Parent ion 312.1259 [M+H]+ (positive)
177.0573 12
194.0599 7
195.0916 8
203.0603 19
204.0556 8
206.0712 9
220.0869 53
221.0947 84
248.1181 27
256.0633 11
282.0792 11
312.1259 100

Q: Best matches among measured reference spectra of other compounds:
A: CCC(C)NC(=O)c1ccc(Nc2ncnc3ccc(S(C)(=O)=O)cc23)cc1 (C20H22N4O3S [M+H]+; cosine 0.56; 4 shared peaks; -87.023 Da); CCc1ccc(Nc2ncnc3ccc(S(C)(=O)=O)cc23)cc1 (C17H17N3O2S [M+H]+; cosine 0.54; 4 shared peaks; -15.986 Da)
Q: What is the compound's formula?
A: C18H18ClN3
Q: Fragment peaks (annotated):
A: 282.0792 C16H13ClN3+, 256.0633 C14H11ClN3+, 248.1181 C16H14N3+, 221.0947 C14H11N3+, 220.0869 C14H10N3+, 206.0712 C13H8N3+, 204.0556 C13H6N3+, 203.0603 C14H7N2+
Q: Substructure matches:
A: nitrile, benzene ring, pyridine, aryl chloride
Q: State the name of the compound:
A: 2-amino-4-(2-chlorophenyl)-6-ethyl-5,6,7,8-tetrahydro-3-quinolinecarbonitrile
Q: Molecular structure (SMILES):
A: CCC1CCc2nc(N)c(C#N)c(-c3ccccc3Cl)c2C1
Q: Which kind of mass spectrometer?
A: Orbitrap ID-X, MSn scans merged into one pseudo-MS2
Q: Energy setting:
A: stepped or merged NCE 20/40/60
